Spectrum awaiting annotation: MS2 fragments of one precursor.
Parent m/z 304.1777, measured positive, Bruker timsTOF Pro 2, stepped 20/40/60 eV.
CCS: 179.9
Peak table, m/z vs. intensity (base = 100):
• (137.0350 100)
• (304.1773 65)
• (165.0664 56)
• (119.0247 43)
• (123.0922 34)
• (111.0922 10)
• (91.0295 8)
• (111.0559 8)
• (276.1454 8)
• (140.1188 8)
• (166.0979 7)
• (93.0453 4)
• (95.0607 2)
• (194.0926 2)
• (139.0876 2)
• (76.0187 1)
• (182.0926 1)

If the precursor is [M+H]+, then M = 304.1777 - 1.0073 = 303.1704 Da.
Accurate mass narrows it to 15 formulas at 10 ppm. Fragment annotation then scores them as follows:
C12H22FN5O3 -0.8 ppm, 29%
C13H26N3O3P -2.5 ppm, 29%
C15H21N5O2 +3.0 ppm, 100%
C10H22ClN9 +5.8 ppm, 94%
Discriminating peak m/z 139.0876: C15H21N5O2 explains as C7H11N2O+; C10H22ClN9 has no candidate.
Fragment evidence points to C15H21N5O2; deviation +3.0 ppm, 8 rings plus double bonds.
What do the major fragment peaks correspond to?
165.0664 C8H9N2O2+, loss of C7H13N3
137.0350 C6H5N2O2+, loss of C9H17N3
123.0922 C7H11N2+, loss of C8H11N3O2
119.0247 C6H3N2O+, loss of C9H19N3O
111.0922 C6H11N2+, loss of C9H11N3O2
111.0559 C5H7N2O+, loss of C10H15N3O
91.0295 C5H3N2+, loss of C10H19N3O2
We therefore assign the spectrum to CCOc1ccc(NC(=O)NCc2cn(C)nc2CC)cn1, a compound of formula C15H21N5O2.
